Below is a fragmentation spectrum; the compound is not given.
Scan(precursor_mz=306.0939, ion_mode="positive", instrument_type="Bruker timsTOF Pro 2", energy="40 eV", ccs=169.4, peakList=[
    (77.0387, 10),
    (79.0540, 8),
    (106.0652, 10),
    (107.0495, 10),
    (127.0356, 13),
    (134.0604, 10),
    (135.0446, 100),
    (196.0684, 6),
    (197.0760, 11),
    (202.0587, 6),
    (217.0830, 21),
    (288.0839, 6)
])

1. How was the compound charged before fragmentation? [M+H]+
2. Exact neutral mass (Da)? 305.0863
3. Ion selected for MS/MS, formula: C16H14F2NO3+
4. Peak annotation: 288.0839 C16H12F2NO2+; 135.0446 C8H7O2+; 134.0604 C8H8NO+; 127.0356 C7H5F2+; 107.0495 C7H7O+; 106.0652 C7H8N+; 79.0540 C6H7+; 77.0387 C6H5+
5. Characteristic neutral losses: H2O (water) to 288.0839
6. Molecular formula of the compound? C16H13F2NO3
7. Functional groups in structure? carboxylic acid; amide; benzene ring; aryl fluoride
8. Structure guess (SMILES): O=C(Cc1cc(F)ccc1F)NCc1cccc(C(=O)O)c1
9. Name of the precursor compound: 3-{[2-(2,5-difluorophenyl)acetamido]methyl}benzoic acid
